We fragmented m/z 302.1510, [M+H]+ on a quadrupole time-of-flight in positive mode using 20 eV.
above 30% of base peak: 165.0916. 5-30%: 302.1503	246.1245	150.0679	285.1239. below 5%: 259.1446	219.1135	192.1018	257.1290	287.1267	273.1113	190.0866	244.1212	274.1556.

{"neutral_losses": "H3N (ammonia) to 285.1239", "formula": "C16H19N3O3", "groups": "methoxy, aniline nitrogen, nitrile, benzene ring", "smiles": "CCc1nc(C#N)c(NCCc2ccc(OC)c(OC)c2)o1"}
